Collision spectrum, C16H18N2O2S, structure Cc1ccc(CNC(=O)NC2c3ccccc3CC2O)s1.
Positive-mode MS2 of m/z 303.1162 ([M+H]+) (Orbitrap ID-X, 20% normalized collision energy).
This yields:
62.0184 <2>
73.0396 <32> C2H5N2O+
111.0263 <89> C6H7S+
133.0649 <100> C9H9O+
150.0915 <21> C9H12NO+
171.0589 <49> C7H11N2OS+
